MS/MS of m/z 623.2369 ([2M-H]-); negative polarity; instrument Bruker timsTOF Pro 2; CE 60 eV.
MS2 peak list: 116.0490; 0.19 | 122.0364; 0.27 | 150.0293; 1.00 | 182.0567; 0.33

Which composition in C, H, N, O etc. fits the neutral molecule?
C16H16N4O3
Structure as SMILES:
c1c[nH]nc1C(=O)NC(Cc1c[nH]c2ccccc12)C(=O)OC
Which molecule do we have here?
methyl (2R)-3-(1H-indol-3-yl)-2-[(1H-pyrazol-3-yl)formamido]propanoate
